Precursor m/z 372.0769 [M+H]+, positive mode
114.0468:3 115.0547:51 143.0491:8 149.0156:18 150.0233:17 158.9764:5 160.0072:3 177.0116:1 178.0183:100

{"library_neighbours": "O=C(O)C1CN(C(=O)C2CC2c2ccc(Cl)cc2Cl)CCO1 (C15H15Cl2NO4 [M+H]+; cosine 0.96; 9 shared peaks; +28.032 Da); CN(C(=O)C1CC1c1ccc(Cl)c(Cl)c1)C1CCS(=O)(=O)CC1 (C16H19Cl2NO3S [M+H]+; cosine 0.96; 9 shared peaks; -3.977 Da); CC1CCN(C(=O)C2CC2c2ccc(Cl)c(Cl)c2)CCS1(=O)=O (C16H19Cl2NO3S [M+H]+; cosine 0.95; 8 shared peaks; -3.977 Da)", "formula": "C17H19Cl2NO4", "groups": "carboxylic acid; amide; benzene ring; aryl chloride", "smiles": "O=C(O)CN(C(=O)C1CC1c1ccc(Cl)cc1Cl)C1CCOCC1", "name": "2-{1-[2-(2,4-dichlorophenyl)cyclopropyl]-N-(oxan-4-yl)formamido}acetic acid", "instrument": "Bruker timsTOF Pro 2", "collision_energy": "60 eV", "ccs": "181.2"}
